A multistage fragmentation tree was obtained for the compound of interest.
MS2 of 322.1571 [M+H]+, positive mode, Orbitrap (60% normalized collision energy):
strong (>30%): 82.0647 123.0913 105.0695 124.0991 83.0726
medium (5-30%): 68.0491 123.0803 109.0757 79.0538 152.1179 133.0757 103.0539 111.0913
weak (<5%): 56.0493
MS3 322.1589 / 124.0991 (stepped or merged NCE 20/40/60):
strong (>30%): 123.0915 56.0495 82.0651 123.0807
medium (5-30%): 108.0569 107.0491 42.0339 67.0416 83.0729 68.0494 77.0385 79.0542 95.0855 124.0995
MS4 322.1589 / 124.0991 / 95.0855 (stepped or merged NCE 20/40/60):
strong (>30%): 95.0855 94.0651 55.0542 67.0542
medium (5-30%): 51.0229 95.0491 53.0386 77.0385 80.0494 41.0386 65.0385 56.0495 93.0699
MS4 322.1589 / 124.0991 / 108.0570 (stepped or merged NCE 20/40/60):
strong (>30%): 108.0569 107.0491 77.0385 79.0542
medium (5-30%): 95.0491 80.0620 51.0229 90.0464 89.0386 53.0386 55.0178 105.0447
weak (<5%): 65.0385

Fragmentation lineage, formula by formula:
C16H24N3O2S+, minus C9H12NO2S gives C7H12N2+, minus HN2 gives C7H11+
FORMULA: C16H23N3O2S
SMILES: Cc1ccc(C)c(S(=O)(=O)N(C)Cc2c(C)nn(C)c2C)c1
